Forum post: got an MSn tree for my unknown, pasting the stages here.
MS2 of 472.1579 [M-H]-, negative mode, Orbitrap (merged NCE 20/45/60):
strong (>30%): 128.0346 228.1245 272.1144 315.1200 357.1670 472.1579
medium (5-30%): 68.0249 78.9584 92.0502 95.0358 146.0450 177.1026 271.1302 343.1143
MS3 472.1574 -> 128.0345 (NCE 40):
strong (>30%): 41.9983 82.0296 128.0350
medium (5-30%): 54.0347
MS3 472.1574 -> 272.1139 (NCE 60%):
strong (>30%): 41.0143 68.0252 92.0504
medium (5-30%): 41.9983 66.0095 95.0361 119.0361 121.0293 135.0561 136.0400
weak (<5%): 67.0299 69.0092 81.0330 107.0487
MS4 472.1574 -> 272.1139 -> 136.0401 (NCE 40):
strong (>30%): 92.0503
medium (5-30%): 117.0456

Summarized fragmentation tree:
C20H22N7O7- -(C15H16N6O4)-> C5H6NO3-
Q: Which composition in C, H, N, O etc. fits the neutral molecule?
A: C20H23N7O7
Q: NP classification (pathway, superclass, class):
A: Alkaloids > Pseudoalkaloids > pteridine alkaloids
Q: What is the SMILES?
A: Nc1nc(=O)c2c([nH]1)NCC(CNc1ccc(C(=O)NC(CCC(=O)O)C(=O)O)cc1)N2C=O
Q: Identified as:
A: Calcium levofolinate
